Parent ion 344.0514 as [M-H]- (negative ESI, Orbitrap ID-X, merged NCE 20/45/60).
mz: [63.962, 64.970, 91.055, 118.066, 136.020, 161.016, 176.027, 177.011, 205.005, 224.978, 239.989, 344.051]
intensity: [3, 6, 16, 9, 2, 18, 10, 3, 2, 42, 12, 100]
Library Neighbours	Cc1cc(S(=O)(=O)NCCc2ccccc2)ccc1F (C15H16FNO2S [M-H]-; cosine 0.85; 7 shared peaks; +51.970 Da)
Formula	C18H16ClNO2S
Fragments	239.989 C10H7ClNO2S-; 224.978 C10H6ClO2S-; 161.016 C10H6Cl-; 118.066 C8H8N-; 91.055 C7H7-
Groups	sulfonamide; benzene ring; aryl chloride
Smiles	c1ccccc1CCNS(=O)(=O)c1ccc(Cl)c2ccccc12
